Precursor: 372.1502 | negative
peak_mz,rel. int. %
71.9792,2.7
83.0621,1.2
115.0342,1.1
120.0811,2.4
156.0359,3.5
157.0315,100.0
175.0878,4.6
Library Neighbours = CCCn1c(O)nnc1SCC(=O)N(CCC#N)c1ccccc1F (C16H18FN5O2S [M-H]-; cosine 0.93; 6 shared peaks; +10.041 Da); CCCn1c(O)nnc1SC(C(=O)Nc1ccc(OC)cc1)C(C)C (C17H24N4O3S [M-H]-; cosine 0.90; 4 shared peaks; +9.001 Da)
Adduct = [M-H]-
Neutral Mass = 373.1572
Candidate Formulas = C18H23N5O2S (+0.6 ppm), C13H21F2N9S (-9.1 ppm), C21H19N5O2 (+9.7 ppm); 74 CHNOPSFCl formulas within 10 ppm
Formula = C18H23N5O2S
Precursor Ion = C18H22N5O2S-
Smiles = c1(N(CCC#N)C(=O)CSc2nnc(O)n2CCC)cc(C)cc(C)c1
Instrument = Bruker timsTOF Pro 2
Collision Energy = 40 eV
Ccs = 186.7
